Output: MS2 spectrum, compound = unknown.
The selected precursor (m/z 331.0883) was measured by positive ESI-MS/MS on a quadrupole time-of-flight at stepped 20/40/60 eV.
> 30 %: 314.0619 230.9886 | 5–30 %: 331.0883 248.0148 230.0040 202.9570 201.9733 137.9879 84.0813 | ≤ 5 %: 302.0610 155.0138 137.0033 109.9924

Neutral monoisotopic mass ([M+H]+): 331.0883 - 1.0073 = 330.0810 Da
84 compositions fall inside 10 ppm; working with C14H19ClN2O3S (+1.6 ppm; RDBE 6).
Fragment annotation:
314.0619 C14H17ClNO3S+, loss of ammonia (H3N)
248.0148 C9H11ClNO3S+, loss of C5H9N
230.9886 C9H8ClO3S+, loss of C5H12N2
230.0040 C9H9ClNO2S+, loss of C5H11NO
202.9570 C7H4ClO3S+, loss of C7H16N2
201.9733 C7H5ClNO2S+, loss of C7H15NO
84.0813 C5H10N+, loss of C9H10ClNO3S
Proposed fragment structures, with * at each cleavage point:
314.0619 *CC(NC(=O)c1cc(S(=O)(=O)CC)ccc1Cl)C1CC1
248.0148 *NC(=O)c1cc(S(=O)(=O)CC)ccc1Cl
230.9886 *C(=O)c1cc(S(=O)(=O)CC)ccc1Cl
202.9570 *C(=O)c1cc(S(*)(=O)=O)ccc1Cl
On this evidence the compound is N-(2-amino-1-cyclopropylethyl)-2-chloro-5-(ethanesulfonyl)benzamide (C14H19ClN2O3S), SMILES N(C(=O)c1cc(S(=O)(=O)CC)ccc1Cl)C(CN)C1CC1.
Isomers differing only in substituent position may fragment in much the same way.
